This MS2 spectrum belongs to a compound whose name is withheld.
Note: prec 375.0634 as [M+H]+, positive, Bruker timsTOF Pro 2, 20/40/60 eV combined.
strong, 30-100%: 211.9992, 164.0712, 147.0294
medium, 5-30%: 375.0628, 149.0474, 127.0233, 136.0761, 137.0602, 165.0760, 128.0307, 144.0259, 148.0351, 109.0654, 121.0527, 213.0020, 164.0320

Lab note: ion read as [M+H]+, so M = 375.0634 - 1.0073 = 374.0561 Da.
Mass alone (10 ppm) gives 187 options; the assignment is C15H13F3N2O4S, error +3.5 ppm, RDBE 9.
Fragment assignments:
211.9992 C6H5F3NO2S+, loss of C9H9NO2
164.0712 C9H10NO2+, loss of C6H4F3NO2S
149.0474 C8H7NO2+, loss of C7H7F3NO2S
137.0602 C8H9O2+, loss of C7H5F3N2O2S
136.0761 C8H10NO+, loss of C7H4F3NO3S
128.0307 C6H4F2N+, loss of C9H10FNO4S
121.0527 C7H7NO+, loss of C8H7F3NO3S
The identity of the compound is COc1ccc2c(c1)N(S(=O)(=O)c1ccc(C(F)(F)F)nc1)CCO2, formula C15H13F3N2O4S.
